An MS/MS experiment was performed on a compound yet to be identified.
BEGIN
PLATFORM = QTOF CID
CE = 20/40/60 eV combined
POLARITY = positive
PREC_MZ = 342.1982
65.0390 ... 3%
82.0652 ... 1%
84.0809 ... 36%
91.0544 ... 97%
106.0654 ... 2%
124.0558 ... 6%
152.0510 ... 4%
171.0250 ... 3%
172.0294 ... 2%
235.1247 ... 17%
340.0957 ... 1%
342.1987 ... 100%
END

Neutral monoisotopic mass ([M+H]+): 342.1982 - 1.0073 = 341.1909 Da
Of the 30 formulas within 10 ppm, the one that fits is C20H24FN3O (+1.7 ppm, RDBE 10).
The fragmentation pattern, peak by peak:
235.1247 C13H16FN2O+, loss of C7H9N
152.0510 C8H7FNO+, loss of C12H18N2
124.0558 C7H7FN+, loss of C13H18N2O
91.0544 C7H7+, loss of C13H18FN3O; benzyl/tropylium
84.0809 C5H10N+, loss of C15H15FN2O; tetrahydropyridinium (piperidine type)
Structural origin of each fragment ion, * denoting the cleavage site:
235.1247 *C1CCCN(C(=O)CCc2cncc(F)c2)C1
152.0510 *C(=O)CCc1cncc(F)c1
124.0558 *CCc1cncc(F)c1
91.0544 *Cc1ccccc1
So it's O=C(CCc1cncc(F)c1)N1CCCC(NCc2ccccc2)C1, which fits C20H24FN3O.
